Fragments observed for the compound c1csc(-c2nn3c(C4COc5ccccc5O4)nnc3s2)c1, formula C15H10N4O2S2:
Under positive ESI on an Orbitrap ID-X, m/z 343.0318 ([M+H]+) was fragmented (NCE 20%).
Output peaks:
121.028 = 3 = C7H5O2+, 123.001 = 2, 208.995 = 6 = C7H5N4S2+, 223.011 = 3 = C8H7N4S2+, 235.011 = 62 = C9H7N4S2+, 343.031 = 100 = C15H11N4O2S2+
